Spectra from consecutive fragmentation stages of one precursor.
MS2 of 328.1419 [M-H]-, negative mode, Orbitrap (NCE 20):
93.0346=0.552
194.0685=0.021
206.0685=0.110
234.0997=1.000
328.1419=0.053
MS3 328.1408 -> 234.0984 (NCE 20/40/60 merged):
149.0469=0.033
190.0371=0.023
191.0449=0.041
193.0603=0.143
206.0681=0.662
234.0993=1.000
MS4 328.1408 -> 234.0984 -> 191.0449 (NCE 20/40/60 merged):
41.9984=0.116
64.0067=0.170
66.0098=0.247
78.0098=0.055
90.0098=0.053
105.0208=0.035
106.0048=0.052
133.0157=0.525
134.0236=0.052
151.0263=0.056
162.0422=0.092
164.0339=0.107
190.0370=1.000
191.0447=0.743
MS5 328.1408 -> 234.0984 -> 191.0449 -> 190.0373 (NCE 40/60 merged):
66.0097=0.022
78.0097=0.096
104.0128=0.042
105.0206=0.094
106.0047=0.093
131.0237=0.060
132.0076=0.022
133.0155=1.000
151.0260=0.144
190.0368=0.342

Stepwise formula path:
C16H18N5O3- -(C6H6O)-> C10H12N5O2- -(C3H7)-> C7H5N5O2- -(H)-> C7H4N5O2-
Proposed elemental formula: C16H19N5O3. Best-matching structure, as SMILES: O=c1c2c(nc(N)n2CCCOc2ccccc2)n(C)c(=O)n1C.
